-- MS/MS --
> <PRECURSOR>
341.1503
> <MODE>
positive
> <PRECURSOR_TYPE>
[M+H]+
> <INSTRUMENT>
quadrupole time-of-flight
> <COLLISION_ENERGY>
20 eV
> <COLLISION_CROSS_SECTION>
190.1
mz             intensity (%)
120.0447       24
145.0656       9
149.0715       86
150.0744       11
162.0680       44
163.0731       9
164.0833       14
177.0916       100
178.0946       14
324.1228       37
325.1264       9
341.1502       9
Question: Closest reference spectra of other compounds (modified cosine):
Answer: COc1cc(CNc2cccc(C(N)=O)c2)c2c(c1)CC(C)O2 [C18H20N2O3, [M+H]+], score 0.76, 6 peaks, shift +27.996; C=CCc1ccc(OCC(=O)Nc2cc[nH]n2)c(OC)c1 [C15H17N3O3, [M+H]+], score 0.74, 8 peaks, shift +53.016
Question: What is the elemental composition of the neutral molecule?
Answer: C19H20N2O4
Question: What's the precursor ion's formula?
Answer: C19H21N2O4+
Question: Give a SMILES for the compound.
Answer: C(Oc1ccc(CC=C)cc1OC)C(=O)Nc1cccc(C(N)=O)c1
